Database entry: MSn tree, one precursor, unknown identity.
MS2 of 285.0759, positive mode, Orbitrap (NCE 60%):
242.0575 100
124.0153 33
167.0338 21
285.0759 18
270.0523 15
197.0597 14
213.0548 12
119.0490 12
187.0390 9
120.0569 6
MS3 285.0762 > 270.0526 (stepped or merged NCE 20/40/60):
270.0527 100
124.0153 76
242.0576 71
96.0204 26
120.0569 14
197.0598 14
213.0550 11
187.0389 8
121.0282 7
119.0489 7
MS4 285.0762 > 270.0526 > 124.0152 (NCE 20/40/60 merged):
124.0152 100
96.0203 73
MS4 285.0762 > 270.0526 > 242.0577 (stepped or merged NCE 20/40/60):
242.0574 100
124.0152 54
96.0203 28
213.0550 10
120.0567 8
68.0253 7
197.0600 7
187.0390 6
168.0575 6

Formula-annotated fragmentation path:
C16H13O5+ -(CH3)-> C15H10O5+ -(CO)-> C14H10O4+
1. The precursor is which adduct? [M+H]+
2. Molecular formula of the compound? C16H12O5
3. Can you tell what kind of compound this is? Phenylpropanoids and polyketides > Flavonoids > O-methylated flavonoids
4. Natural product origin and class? Shikimates and Phenylpropanoids > Flavonoids > Flavones
5. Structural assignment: COc1cc(O)c2c(=O)cc(-c3ccc(O)cc3)oc2c1
6. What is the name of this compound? Genkwanin
7. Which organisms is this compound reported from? Salvia rosmarinus, Daphne genkwa, among others
